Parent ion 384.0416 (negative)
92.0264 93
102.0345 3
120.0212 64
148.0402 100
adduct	[M+HCOO]-
formula	C16H15Cl2NO3
precursor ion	C17H16Cl2NO5-
fragments	148.0402 C8H6NO2-; 102.0345 C7H4N-
groups	amide; alcohol; benzene ring; aryl chloride
smiles	O=C(NCCO)c1ccc(OCc2ccc(Cl)c(Cl)c2)cc1
instrument	Bruker timsTOF Pro 2
collision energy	60 eV
ccs	263.3
